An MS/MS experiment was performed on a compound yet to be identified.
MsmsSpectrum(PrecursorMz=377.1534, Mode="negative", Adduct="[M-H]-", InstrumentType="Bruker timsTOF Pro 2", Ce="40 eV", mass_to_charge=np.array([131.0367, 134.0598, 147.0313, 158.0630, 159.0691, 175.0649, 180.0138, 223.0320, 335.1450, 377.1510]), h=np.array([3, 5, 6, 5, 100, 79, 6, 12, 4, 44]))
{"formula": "C19H26N2O4S", "smiles": "O=C1CCCc2cc(S(=O)(=O)N3CCCC3C3CCOCC3)ccc2N1"}
